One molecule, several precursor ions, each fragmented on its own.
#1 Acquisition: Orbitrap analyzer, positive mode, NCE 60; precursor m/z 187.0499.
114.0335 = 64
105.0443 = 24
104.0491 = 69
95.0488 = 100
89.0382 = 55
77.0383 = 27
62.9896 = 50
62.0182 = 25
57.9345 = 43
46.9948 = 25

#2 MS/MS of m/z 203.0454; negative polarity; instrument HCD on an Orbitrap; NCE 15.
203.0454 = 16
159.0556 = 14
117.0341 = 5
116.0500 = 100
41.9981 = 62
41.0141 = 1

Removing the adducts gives 204.0532 from 187.0499 as [M+H-H2O]+, 204.0527 from 203.0454 as [M-H]-.
Assigned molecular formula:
C10H8N2O3
Write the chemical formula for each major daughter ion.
from the [M+H-H2O]+ precursor, 114.0335 C8H4N+; 104.0491 C7H6N+; 89.0382 C7H5+; 77.0383 C6H5+
Structure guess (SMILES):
O=C(O)C1=NNC(=O)C1c1ccccc1
Identify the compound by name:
5-oxo-4-phenyl-4,5-dihydro-1H-pyrazole-3-carboxylic acid
